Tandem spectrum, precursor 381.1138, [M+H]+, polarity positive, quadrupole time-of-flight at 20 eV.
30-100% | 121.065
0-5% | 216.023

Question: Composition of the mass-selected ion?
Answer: C18H17N6O2S+
Question: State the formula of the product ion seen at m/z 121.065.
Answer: C8H9O+
Question: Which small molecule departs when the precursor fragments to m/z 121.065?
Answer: C10H8N6OS
Question: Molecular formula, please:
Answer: C18H16N6O2S
Question: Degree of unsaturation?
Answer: 14
Question: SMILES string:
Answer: COc1ccc(CNC(=O)CSc2nc3ccccc3c3nnnn23)cc1
